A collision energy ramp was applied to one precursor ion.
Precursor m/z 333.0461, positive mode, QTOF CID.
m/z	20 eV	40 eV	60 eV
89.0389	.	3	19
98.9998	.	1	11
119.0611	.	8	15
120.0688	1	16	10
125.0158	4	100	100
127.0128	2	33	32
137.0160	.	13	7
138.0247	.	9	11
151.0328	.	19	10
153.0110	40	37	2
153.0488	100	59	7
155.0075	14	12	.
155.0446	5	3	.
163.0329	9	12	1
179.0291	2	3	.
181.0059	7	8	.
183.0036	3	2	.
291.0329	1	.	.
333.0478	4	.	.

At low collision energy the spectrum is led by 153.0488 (C7H9N2S+); at high energy, 125.0158 (C7H6Cl+) takes over.
PRECURSOR_TYPE: [M+H]+. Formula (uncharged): C16H13ClN2O2S. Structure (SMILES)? Cc1sc(NC(=O)C2Cc3cc(Cl)ccc3O2)c(C#N)c1C.
